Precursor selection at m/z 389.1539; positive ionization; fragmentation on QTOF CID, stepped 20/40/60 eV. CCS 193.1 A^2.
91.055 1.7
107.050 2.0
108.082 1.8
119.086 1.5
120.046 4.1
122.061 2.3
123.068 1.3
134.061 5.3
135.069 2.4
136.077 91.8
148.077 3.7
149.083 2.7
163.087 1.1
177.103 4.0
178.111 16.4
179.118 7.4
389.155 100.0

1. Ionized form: [M+H]+
2. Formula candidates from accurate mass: C12H23ClF6N4O (+0.4 ppm), C20H24N2O4S (+2.4 ppm), C23H18F2N4 (-8.6 ppm), C17H32Cl2FO2P (-9.0 ppm); 126 CHNOPSFCl formulas within 10 ppm
3. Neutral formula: C20H24N2O4S
4. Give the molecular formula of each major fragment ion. 179.118 C10H15N2O+; 178.111 C10H14N2O+; 136.077 C8H10NO+
5. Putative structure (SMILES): CC1(C)Cc2cccc(S(=O)(=O)N3CCN(c4ccccc4O)CC3)c2O1
6. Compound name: 2-{4-[(2,2-dimethyl-2,3-dihydro-1-benzofuran-7-yl)sulfonyl]piperazin-1-yl}phenol
